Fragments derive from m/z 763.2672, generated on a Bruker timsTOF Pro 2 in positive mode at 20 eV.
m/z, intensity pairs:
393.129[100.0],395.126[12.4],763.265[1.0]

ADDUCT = [2M+Na]+
FORMULA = C17H26N2O3S2
